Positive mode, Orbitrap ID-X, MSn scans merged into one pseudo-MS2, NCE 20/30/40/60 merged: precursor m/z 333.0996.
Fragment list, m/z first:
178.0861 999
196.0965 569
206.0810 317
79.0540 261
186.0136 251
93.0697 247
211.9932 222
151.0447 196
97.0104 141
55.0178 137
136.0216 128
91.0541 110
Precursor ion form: [M+H]+
Ion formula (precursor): C17H18ClN2O3+
Name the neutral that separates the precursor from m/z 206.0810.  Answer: C6H6ClN
Formula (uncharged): C17H17ClN2O3
How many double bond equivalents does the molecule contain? 10
Any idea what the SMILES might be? O=C(CN1C(=O)C2C3CCC(C3)C2C1=O)Nc1cccc(Cl)c1
